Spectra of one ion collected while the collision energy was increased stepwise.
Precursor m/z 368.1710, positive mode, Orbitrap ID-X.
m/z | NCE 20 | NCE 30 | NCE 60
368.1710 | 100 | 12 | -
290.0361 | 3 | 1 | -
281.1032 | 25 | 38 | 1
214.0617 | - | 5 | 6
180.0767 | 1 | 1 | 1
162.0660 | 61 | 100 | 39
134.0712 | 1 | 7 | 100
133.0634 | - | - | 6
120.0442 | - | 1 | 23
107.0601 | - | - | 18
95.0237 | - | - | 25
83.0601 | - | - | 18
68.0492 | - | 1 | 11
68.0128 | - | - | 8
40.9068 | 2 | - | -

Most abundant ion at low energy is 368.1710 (C19H22N5O3+); at high energy it is 134.0712 (C7H8N3+).
Question: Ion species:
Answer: [M+H]+
Question: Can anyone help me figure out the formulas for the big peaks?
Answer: 281.1032 C15H13N4O2+; 162.0660 C8H8N3O+; 134.0712 C7H8N3+; 120.0442 C7H6NO+; 107.0601 C6H7N2+; 68.0492 C4H6N+
Question: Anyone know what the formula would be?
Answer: C19H21N5O3
Question: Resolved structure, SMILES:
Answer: Nc1nc(C2CC2)ncc1C(=O)Nc1cccc(C(=O)N2CCOCC2)c1
